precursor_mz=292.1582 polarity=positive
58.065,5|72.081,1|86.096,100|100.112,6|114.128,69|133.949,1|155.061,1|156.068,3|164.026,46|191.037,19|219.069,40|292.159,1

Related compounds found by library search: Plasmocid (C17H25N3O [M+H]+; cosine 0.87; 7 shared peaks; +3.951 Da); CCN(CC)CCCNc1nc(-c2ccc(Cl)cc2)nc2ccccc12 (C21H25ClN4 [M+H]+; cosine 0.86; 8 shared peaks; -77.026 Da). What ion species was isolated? [M+H]+. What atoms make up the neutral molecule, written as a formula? C16H22ClN3. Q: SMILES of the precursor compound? CCN(CC)CCCNc1ccnc2cc(Cl)ccc12. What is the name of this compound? AQ-13 free base. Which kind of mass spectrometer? Orbitrap ID-X. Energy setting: NCE 45%.
